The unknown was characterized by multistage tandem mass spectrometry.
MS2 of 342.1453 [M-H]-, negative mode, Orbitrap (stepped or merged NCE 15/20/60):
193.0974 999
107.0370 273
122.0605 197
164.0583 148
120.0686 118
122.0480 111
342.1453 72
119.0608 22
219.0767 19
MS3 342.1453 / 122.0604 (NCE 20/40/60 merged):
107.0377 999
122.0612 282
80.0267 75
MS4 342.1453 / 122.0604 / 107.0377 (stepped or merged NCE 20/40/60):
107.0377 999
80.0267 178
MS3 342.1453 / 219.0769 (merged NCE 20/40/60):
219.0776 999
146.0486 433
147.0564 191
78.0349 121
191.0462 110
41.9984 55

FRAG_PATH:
C18H20N3O4-, minus C11H12N2O3 gives C7H8NO-, minus CH3 gives C6H5NO-
C18H20N3O4-, minus C7H9NO gives C11H11N2O3-
Question: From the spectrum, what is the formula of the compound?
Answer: C18H21N3O4
Question: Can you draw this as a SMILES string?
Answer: c1ccc(NC(=O)Nc2cc(C(=O)OCC)c(C)nc2C)cc1OC
